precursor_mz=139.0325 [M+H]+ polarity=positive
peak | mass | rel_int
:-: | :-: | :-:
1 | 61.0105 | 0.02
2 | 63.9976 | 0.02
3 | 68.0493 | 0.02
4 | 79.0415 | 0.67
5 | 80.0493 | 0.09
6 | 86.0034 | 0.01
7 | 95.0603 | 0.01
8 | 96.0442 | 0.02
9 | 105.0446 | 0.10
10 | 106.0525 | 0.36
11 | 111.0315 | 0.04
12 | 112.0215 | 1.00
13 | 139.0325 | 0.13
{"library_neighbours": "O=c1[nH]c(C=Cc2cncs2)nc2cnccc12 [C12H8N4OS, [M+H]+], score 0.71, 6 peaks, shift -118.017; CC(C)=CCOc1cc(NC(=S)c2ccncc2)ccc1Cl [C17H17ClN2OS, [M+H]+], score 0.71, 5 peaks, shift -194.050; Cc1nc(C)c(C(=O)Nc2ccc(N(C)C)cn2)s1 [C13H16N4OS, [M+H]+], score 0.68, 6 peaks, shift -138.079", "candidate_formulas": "C6H6N2S (+0.4 ppm), C5H8ClFO (+3.3 ppm), C4H8FO2P (+4.6 ppm)", "formula": "C6H6N2S", "precursor_ion": "C6H7N2S+", "fragments": "80.0493 C5H6N+, 79.0415 C5H5N+", "class": "Organoheterocyclic compounds / Pyridines and derivatives", "name": "Thioisonicotinamide", "smiles": "NC(=S)c1ccncc1", "instrument": "Orbitrap ID-X", "collision_energy": "45% (normalized)"}
